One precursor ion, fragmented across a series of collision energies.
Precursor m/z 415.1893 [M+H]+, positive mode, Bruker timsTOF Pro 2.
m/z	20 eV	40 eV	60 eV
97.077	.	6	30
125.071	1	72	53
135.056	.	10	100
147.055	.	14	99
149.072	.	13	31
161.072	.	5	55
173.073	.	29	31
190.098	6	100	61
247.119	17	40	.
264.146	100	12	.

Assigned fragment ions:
264.146 C12H18N5O2+; 247.119 C12H15N4O2+; 190.098 C10H12N3O+; 147.055 C8H7N2O+; 125.071 C6H9N2O+; 97.077 C5H9N2+
Formula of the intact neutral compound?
C20H23FN6O3
Write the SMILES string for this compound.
NC(=O)c1cccnc1N1CCN(C(=O)CNC(=O)NCc2ccc(F)cc2)CC1
